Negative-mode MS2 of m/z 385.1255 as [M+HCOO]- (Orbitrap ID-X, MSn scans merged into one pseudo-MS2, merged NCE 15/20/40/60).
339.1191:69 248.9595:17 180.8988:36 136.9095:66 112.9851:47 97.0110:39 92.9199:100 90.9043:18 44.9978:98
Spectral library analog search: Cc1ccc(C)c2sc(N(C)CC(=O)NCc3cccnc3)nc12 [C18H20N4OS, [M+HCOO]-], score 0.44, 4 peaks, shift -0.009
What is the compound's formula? C16H24N2O2S2
Degree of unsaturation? 6
Structure, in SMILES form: Cc1csc(C(=O)NCC2(N3CCSCC3)CCOCC2)c1
